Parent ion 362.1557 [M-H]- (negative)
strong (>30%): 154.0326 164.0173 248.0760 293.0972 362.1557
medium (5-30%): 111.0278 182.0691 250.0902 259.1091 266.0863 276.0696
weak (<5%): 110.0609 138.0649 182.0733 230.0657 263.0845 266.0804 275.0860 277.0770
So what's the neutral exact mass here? 363.1617. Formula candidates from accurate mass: C16H30NO4PS (-0.9 ppm), C18H25N3O3S (+3.6 ppm), C14H29Cl2F2N3O (-7.2 ppm); 62 CHNOPSFCl formulas within 10 ppm. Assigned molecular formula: C18H25N3O3S. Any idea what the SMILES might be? Cc1cc(C(=O)NC(c2nc(C(C)C)no2)C2CCOCC2)c(C)s1. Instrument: Bruker timsTOF Pro 2. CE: stepped 20/40/60 eV. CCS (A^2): 197.0.
